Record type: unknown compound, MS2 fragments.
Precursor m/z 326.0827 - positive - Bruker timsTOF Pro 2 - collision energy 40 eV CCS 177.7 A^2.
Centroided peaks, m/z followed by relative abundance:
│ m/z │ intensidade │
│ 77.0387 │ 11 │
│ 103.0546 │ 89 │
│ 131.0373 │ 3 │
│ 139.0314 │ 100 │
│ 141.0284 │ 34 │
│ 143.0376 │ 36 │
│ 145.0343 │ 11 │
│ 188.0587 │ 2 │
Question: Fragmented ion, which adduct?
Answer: [M+H]+
Question: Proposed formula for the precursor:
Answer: C15H18Cl2N3O+
Question: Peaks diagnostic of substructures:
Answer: 77.0387 = phenyl
Question: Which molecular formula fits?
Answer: C15H17Cl2N3O
Question: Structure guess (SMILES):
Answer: Cc1nn(CC(=O)NC(C)c2ccccc2Cl)c(C)c1Cl
